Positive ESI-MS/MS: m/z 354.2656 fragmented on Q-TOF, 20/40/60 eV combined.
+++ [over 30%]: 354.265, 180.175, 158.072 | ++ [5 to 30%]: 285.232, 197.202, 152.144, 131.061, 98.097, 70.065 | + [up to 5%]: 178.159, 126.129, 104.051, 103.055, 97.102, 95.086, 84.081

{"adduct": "[M+H]+", "formula": "C21H31N5", "smiles": "c1ccc(C(NC2CCN(CC3CCCCC3)CC2)c2nnc[nH]2)cc1"}
